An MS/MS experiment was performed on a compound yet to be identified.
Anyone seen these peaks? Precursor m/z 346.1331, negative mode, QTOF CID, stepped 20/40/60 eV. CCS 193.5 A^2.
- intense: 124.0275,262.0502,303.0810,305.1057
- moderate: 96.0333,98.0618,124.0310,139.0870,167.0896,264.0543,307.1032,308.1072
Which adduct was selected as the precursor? [M-H]-
From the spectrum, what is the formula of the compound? C18H22ClN3O2
Elucidated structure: Cc1noc(C(C)C)c1NC(=O)NC1CC(c2ccc(Cl)cc2)C1
